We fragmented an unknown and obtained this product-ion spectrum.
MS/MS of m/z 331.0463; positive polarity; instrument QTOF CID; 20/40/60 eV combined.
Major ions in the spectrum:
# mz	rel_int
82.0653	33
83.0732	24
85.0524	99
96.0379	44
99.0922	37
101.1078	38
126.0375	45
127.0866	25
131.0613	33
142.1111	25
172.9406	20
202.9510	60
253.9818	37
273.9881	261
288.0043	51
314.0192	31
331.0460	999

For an [M+H]+ ion, the uncharged species has mass 331.0463 - 1.0073 = 330.0390 Da.
The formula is C13H16BrFN2O2 (+3.3 ppm, RDBE 6).
Candidate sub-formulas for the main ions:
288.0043 C11H12BrFNO2+, loss of C2H5N
273.9881 C10H10BrFNO2+, loss of C3H7N
253.9818 C10H9BrNO2+, loss of C3H8FN
202.9510 C7H5BrFO+, loss of C6H12N2O
101.1078 C5H13N2+, loss of C8H4BrFO2
99.0922 C5H11N2+, loss of C8H6BrFO2
96.0379 C6H5F+, loss of C7H12BrN2O2
85.0524 C4H7NO+, loss of C9H10BrFNO
82.0653 C5H8N+, loss of C8H9BrFNO2
Putative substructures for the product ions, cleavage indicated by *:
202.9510 *COc1ccc(Br)cc1F
101.1078 *N1CCNCC1C
99.0922 *N1CCNCC1C
96.0379 *c1ccc(*)c(F)c1
This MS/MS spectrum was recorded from CC1CNCCN1C(=O)COc1ccc(Br)cc1F, which has the formula C13H16BrFN2O2.
